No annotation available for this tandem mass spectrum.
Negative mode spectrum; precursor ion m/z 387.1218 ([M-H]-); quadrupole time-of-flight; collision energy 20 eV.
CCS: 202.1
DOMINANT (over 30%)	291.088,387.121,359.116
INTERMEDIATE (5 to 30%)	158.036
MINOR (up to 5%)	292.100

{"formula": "C20H16N6O3", "rdbe": "16", "smiles": "Cc1ccc(C(=O)Nc2cccc(-n3cnnn3)c2)cc1NC(=O)c1ccco1", "name": "N-(2-methyl-5-{[3-(1H-1,2,3,4-tetrazol-1-yl)phenyl]carbamoyl}phenyl)furan-2-carboxamide"}
